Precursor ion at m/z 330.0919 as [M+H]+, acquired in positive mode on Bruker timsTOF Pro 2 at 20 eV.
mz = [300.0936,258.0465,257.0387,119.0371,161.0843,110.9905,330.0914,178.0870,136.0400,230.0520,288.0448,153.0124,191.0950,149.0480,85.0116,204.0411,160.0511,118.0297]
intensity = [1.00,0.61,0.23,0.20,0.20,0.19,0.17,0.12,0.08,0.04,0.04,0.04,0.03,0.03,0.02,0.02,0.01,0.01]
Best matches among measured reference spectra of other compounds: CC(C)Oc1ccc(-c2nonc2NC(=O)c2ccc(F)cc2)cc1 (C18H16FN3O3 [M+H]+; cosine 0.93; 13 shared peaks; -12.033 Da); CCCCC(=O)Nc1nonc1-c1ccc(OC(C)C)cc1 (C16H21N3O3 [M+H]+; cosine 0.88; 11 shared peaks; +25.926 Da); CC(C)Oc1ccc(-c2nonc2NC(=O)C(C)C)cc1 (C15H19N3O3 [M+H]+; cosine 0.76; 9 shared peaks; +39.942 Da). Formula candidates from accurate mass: C7H15F4N3O7 (0.0 ppm), C14H9F2N7O (+2.9 ppm), C16H15N3O3S (+3.7 ppm), C8H11F4N7O3 (-4.0 ppm); 71 CHNOPSFCl formulas within 10 ppm. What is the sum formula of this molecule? C16H15N3O3S. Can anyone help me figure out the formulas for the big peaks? 288.0448 C13H10N3O3S+, 110.9905 C5H3OS+. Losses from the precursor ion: C3H6 (propene) to 288.0448. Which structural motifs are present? amide, benzene ring, thiophene. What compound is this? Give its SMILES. CC(C)Oc1ccc(-c2nonc2NC(=O)c2cccs2)cc1.
